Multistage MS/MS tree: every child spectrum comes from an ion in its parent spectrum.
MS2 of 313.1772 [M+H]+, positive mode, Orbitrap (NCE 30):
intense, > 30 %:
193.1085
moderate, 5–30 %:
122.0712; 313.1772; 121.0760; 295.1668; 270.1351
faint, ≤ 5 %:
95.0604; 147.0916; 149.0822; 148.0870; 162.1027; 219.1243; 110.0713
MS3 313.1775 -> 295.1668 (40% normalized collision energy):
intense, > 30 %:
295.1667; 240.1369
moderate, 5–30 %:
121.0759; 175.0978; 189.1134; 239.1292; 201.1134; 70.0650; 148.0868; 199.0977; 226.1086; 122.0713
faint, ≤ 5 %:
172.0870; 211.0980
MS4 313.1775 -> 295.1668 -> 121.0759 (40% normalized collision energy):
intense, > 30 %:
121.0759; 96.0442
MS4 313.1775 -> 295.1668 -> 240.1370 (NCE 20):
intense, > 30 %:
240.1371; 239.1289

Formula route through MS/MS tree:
C16H21N6O+ -(H2O)-> C16H19N6+ -(C9H10N4)-> C7H9N2+
Q: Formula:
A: C16H20N6O
Q: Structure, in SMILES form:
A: C1CN(C(=O)c2cc(C)nc(NC)n2)CCN1c1ccccn1
